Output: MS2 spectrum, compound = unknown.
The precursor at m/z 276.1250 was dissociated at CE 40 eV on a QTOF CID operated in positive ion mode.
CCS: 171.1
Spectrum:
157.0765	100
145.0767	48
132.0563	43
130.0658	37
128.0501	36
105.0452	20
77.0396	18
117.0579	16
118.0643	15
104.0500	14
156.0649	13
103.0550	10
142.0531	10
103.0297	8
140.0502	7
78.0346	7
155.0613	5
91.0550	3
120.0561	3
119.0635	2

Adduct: [M+H]+
Formula: C16H13N5
Smiles: N#Cc1cccnc1NCc1cnn(-c2ccccc2)c1
